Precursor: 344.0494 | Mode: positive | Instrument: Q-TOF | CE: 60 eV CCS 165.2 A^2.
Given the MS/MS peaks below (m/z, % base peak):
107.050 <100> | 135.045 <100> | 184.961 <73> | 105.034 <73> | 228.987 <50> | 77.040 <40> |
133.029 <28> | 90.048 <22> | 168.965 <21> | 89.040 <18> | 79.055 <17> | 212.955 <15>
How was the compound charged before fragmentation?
[M+H]+
What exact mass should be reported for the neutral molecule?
343.0419
Ion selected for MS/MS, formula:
C14H19BrNO4+
Dominant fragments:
228.987 C9H10BrO2+; 184.961 C7H6BrO+; 135.045 C8H7O2+; 107.050 C7H7O+; 105.034 C7H5O+
Fragment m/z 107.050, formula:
C7H7O+
For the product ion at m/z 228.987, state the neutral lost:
C5H9NO2
Motif-indicating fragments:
107.050 = hydroxybenzyl; 77.040 = phenyl
Which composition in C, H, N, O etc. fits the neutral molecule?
C14H18BrNO4
What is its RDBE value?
6
Which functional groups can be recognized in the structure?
carboxylic acid, methoxy, tertiary amine, benzene ring, pyrrolidine, aryl bromide
Q: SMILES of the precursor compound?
COc1ccc(CN2CCCC2C(=O)O)c(Br)c1OC
Compound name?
(2R)-1-[(2-bromo-3,4-dimethoxyphenyl)methyl]pyrrolidine-2-carboxylic acid
